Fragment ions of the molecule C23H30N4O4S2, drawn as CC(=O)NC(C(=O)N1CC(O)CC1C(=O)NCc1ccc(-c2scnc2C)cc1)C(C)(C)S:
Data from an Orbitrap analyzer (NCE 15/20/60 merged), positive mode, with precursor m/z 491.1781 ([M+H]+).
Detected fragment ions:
strong (>30%): 86.0599 188.0530 318.1274
medium (5-30%): 68.0493 205.0797 319.1303
weak (<5%): 70.0649 104.0527 146.0634 189.0562
